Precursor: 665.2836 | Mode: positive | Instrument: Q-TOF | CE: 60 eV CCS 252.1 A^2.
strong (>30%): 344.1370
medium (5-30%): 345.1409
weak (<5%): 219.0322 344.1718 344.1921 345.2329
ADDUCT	[2M+Na]+
FORMULA	C19H19N3O2
